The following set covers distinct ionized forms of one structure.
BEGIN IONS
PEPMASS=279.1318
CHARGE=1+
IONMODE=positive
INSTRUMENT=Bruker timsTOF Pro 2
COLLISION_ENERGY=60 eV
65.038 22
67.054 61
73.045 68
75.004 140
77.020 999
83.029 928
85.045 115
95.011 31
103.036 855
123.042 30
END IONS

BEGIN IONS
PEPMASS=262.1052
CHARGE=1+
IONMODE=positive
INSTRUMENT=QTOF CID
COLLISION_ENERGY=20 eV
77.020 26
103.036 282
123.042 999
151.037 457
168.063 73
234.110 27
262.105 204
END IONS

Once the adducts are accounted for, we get 278.1245 from 279.1318 as [M+H]+; 278.1245 from 262.1052 as [M+H-NH3]+.
What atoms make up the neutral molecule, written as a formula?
C12H17F3N2O2
Product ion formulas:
from the [M+H]+ precursor, 103.036 C5H5F2+; 85.045 C5H6F+; 83.029 C5H4F+; 77.020 C3H3F2+; 75.004 C3HF2+
Proposed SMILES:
C1(NC(=O)C2(C(F)(F)F)CCC2)CCC(C(N)=O)C1
